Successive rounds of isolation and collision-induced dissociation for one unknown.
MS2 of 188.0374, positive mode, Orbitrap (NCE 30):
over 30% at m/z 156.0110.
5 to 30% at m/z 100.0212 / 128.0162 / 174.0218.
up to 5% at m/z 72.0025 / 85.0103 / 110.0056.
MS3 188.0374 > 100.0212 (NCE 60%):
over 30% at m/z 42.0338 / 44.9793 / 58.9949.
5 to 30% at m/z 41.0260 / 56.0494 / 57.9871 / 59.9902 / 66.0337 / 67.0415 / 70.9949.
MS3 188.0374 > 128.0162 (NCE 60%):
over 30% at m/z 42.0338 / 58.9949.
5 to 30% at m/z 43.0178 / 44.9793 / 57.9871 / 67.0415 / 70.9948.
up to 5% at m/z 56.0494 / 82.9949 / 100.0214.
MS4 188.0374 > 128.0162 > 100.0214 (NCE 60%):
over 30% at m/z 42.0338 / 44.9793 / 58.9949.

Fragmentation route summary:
C7H10NO3S+ -(C3H4O3)-> C4H6NS+
C7H10NO3S+ -(C2H4O2)-> C5H6NOS+ -(CO)-> C4H6NS+
{"adduct": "[M+H]+", "formula": "C7H9NO3S", "smiles": "COCc1nc(C)c(C(=O)O)s1"}
